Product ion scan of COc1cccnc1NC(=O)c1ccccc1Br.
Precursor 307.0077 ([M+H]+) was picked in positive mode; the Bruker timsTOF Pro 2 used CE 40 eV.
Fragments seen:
(78.035,6) <C5H4N+>
(154.950,36) <C6H4Br+>
(182.945,100) <C7H4BrO+>
